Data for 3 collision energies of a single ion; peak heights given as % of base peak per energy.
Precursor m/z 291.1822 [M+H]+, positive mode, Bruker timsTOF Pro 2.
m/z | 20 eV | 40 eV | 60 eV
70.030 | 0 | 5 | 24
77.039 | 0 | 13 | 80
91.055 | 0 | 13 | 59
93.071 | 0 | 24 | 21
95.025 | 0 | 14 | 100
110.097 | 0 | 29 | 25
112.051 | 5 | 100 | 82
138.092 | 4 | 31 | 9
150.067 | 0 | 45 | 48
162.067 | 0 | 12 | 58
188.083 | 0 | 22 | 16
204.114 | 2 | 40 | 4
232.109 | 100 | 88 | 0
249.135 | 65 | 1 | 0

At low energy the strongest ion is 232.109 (C12H14N3O2+), but at high energy 95.025 (C4H3N2O+) outgrows it.
Which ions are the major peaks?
249.135 C12H17N4O2+; 232.109 C12H14N3O2+; 204.114 C11H14N3O+; 188.083 C10H10N3O+; 162.067 C8H8N3O+; 150.067 C7H8N3O+; 138.092 C8H12NO+; 112.051 C4H6N3O+
Chemical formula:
C15H22N4O2
Candidate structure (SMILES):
CC(C)Oc1ccnc(NC2CCC(=O)NC2C2CC2)n1
